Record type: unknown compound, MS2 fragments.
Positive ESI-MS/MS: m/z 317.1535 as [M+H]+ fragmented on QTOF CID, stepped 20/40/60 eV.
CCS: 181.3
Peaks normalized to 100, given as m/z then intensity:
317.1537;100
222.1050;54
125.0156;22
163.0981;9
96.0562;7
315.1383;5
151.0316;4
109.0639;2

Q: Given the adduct [M+H]+, what is the neutral mass? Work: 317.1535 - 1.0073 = 316.1462 Da.
Got 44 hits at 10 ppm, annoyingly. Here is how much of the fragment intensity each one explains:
C17H21ClN4 +2.4 ppm, 100%
C15H20N6S -2.5 ppm, 100%
C15H25O5P +7.2 ppm, 100%
C18H16N6 +8.2 ppm, 100%
Equally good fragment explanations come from C17H21ClN4 and C18H16N6. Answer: C17H21ClN4, with +2.4 ppm error and RDBE 9.
Diagnostic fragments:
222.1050 C13H17ClN+, loss of C4H5N3
163.0981 C8H11N4+, loss of C9H11Cl
151.0316 C9H8Cl+, loss of C8H14N4
125.0156 C7H6Cl+, loss of C10H16N4; chlorobenzyl
96.0562 C4H6N3+, loss of C13H16ClN
Cleaved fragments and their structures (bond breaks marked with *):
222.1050 *CN1CCC(C)(c2cccc(Cl)c2)CC1
96.0562 *c1nccc(N)n1
Confirmed: CC1(c2cccc(Cl)c2)CCN(Cc2nccc(N)n2)CC1 (C17H21ClN4).
